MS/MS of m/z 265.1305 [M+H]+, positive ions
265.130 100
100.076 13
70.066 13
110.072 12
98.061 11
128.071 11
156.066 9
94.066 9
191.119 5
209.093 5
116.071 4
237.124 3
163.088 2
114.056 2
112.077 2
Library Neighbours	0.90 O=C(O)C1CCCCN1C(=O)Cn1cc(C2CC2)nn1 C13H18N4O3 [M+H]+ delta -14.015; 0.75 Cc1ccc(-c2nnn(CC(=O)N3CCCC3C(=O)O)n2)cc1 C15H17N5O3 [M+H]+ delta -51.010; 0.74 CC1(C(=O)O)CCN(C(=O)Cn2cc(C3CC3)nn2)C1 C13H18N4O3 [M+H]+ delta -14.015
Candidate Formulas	C12H16N4O3 (+3.7 ppm), C12H24O2S2 (+5.5 ppm), C10H13FN8 (-5.7 ppm), C7H16F4N4O2 (+8.7 ppm), C11H20O7 (+8.8 ppm); 13 CHNOPSFCl formulas within 10 ppm
Formula	C12H16N4O3
Smiles	O=C(O)C1CCCN1C(=O)Cn1cc(C2CC2)nn1
Instrument	Bruker timsTOF Pro 2
Collision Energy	20/40/60 eV combined
